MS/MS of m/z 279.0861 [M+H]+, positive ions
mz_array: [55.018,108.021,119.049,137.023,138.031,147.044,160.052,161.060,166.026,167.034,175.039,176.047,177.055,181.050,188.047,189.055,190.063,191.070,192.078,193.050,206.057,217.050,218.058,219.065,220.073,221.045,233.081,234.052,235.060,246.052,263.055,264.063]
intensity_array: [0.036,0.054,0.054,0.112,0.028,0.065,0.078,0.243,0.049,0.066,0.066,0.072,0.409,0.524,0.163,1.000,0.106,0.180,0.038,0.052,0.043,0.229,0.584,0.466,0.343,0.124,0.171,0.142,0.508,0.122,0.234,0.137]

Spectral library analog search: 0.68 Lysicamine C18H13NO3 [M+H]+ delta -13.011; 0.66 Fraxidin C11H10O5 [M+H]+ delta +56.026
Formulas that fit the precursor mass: C14H14O6 (-0.8 ppm), C10H18F4S2 (+0.8 ppm), C8H15FN6S2 (+1.6 ppm); 20 CHNOPSFCl formulas within 5 ppm
Provide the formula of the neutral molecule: C14H14O6
Candidate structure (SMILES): COc1cc(OC)c2c(=O)cc(CCC(=O)O)oc2c1
Instrument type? Orbitrap ID-X
CE: 60% (normalized)
